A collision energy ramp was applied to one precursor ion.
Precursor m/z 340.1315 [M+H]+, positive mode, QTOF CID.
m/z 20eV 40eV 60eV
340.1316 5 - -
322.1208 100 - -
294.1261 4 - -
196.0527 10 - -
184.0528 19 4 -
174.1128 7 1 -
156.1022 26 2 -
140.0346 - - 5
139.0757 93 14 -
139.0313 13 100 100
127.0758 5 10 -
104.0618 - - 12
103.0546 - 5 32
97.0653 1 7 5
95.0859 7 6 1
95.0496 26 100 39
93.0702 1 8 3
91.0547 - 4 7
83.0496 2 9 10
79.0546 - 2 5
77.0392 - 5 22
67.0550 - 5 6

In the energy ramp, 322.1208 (C17H21ClNO3+) starts as the base peak and 139.0313 (C8H8Cl+) ends as it.
FRAGMENTS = 322.1208 C17H21ClNO3+, 184.0528 C9H11ClNO+, 156.1022 C8H14NO2+, 139.0757 C8H11O2+, 139.0313 C8H8Cl+, 127.0758 C7H11O2+, 103.0546 C8H7+, 95.0496 C6H7O+
FORMULA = C17H22ClNO4
SMILES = Cc1cccc(CC(=O)NCC(C(=O)O)C2CCOCC2)c1Cl
NAME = 3-[2-(2-chloro-3-methylphenyl)acetamido]-2-(oxan-4-yl)propanoic acid
